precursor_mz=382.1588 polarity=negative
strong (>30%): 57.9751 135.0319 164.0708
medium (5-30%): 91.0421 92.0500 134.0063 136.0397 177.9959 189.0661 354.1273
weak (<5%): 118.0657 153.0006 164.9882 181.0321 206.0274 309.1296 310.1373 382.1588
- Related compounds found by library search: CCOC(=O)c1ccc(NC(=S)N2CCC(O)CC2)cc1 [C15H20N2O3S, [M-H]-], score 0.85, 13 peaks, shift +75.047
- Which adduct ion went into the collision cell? [M-H]-
- Formula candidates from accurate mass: C18H29ClF3NS (-0.1 ppm), C21H25N3O2S (-1.8 ppm), C14H30N3O5PS (+4.4 ppm), C13H23F6N3O3 (+4.5 ppm); 42 CHNOPSFCl formulas within 5 ppm
- Which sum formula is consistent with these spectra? C21H25N3O2S
- What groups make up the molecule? ester, tertiary amine, aniline nitrogen, benzene ring, piperazine
- What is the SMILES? CCOC(=O)c1ccc(NC(=S)N2CCN(Cc3ccccc3)CC2)cc1
- Give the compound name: 4-[(4-Benzyl-piperazine-1-carbothioyl)-amino]-benzoic acid ethyl ester
- Instrument: Orbitrap ID-X
- Energy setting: 60% (normalized)
